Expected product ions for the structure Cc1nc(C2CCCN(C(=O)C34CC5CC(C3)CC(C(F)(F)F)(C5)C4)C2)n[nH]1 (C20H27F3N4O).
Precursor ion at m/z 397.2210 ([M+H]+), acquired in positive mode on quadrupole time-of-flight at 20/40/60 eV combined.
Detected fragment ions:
127.036;2  141.051;3  147.042;5  161.058;9  165.114;4
175.073;3  203.105;100  397.222;62
CCS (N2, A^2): 190.0
